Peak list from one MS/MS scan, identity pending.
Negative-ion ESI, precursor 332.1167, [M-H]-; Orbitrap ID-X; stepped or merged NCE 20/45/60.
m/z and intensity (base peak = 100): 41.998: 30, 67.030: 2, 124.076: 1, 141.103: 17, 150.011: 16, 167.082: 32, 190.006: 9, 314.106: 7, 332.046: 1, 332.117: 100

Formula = C17H20ClN3O2
Smiles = NC(=O)C1(NC(=O)Cn2ccc3ccc(Cl)cc32)CCCCC1
